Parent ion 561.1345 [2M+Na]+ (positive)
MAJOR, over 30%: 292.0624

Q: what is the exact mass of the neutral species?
269.0722
Which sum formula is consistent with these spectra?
C12H15NO4S
Fragment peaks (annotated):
292.0624 C12H15NNaO4S+
Which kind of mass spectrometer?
Bruker timsTOF Pro 2
Which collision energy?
stepped 20/40/60 eV
CCS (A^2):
223.7
